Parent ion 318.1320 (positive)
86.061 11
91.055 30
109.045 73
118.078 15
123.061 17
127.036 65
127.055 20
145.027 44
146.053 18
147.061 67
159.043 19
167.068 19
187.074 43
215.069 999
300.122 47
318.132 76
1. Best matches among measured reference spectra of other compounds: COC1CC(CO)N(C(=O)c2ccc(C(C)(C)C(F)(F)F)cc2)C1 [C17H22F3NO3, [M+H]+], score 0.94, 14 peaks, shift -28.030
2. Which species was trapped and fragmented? [M+H]+
3. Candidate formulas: C15H18F3NO3 (+2.7 ppm), C9H20FN3O8 (+4.0 ppm), C8H15F4N7O2 (+7.5 ppm), C12H19N3O7 (+7.6 ppm); 46 CHNOPSFCl formulas within 10 ppm
4. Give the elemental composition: C15H18F3NO3
5. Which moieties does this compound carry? carboxylic acid; amide; benzene ring; trifluoromethyl
6. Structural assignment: CN(CCC(=O)O)C(=O)c1ccc(C(C)(C)C(F)(F)F)cc1
7. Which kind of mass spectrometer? Bruker timsTOF Pro 2
8. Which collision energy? stepped 20/40/60 eV
9. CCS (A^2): 172.9
